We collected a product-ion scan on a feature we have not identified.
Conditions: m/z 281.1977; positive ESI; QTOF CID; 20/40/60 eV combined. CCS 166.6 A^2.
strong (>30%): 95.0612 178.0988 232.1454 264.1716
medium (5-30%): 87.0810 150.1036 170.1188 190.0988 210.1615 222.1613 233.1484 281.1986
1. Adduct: [M+H]+
2. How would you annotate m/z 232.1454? C13H18N3O+
3. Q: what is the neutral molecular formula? C14H24N4O2
4. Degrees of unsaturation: 5
5. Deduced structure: CCC(COC)NC1CCC(=O)NC1c1ccnn1C
